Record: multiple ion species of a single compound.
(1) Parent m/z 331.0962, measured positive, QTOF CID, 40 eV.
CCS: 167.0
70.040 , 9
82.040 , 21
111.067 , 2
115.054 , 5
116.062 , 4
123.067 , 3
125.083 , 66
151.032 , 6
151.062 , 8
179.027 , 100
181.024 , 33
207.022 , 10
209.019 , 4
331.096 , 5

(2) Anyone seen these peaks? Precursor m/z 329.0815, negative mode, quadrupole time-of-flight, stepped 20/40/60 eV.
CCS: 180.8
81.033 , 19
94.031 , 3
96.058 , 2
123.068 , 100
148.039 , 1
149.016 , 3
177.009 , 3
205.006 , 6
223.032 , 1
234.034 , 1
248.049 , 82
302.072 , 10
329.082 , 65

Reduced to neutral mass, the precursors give 330.0889 from 331.0962 as [M+H]+, 330.0888 from 329.0815 as [M-H]-.
1. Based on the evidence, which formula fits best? C16H15ClN4O2
2. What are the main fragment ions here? from the [M+H]+ precursor, 207.022 C11H8ClO2+; 179.027 C10H8ClO+; 125.083 C5H9N4+; 82.040 C3H4N3+; 70.040 C2H4N3+
3. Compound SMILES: Cc1c(Cl)ccc2c(CC(=O)N3CCn4cnnc4C3)coc12
